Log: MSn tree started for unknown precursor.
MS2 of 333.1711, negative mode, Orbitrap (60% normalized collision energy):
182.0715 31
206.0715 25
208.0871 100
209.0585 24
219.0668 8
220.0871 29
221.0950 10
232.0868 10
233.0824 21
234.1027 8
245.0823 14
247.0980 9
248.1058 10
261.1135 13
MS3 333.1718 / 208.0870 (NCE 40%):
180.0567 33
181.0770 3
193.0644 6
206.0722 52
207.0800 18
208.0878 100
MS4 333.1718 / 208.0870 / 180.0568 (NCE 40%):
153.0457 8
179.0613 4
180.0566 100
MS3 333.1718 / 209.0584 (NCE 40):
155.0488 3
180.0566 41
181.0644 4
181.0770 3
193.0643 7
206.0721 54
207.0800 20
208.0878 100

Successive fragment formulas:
C20H21N4O-, minus C7H11NO gives C13H10N3-, minus C2H4 gives C11H6N3-
Precursor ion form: [M-H]-
Which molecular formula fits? C20H22N4O
Molecular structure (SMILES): CCc1c(C)c(C#N)c2nc3ccccc3n2c1NCC1CCCO1
